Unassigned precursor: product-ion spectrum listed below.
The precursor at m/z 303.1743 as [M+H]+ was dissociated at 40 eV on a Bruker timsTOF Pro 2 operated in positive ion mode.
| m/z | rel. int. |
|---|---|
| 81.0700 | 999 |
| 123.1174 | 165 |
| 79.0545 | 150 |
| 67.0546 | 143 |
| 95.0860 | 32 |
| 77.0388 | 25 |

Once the [M+H]+ adduct is accounted for, M = 303.1743 - 1.0073 = 302.1670 Da.
A 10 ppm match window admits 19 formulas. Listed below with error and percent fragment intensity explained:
C22H22O -0.1 ppm, 100%
C14H26N2O3S +2.0 ppm, 100%
C17H22F4 +4.2 ppm, 100%
Both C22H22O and C14H26N2O3S rationalize the MS/MS pattern to the same extent, and the correct formula is C14H26N2O3S (+2.0 ppm, RDBE 3).
Identify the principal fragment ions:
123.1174 C9H15+, loss of C5H12N2O3S
95.0860 C7H11+, loss of C7H16N2O3S
81.0700 C6H9+, loss of C8H18N2O3S
79.0545 C6H7+, loss of C8H20N2O3S
67.0546 C5H7+, loss of C9H20N2O3S
Possible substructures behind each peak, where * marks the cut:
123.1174 *CC12CCC(CC1)CC2
So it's CCNC(=O)C(C)NS(=O)(=O)CC12CCC(CC1)CC2, which fits C14H26N2O3S.
